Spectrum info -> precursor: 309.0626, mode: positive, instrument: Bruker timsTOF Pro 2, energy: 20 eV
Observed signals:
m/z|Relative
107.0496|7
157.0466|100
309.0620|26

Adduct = [M+H]+
Candidate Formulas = C13H10F2N4OS (+3.2 ppm), C9H15F3O6S (+3.8 ppm), C10H17ClN4OS2 (+6.8 ppm); 72 CHNOPSFCl formulas within 10 ppm
Formula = C13H10F2N4OS
Precursor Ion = C13H11F2N4OS+
Fragments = 157.0466 C8H7F2O+, 107.0496 C7H7O+
Name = 6-({[4-(difluoromethoxy)phenyl]methyl}sulfanyl)-9H-purine
Smiles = n1c[nH]c2ncnc(SCc3ccc(OC(F)F)cc3)c12
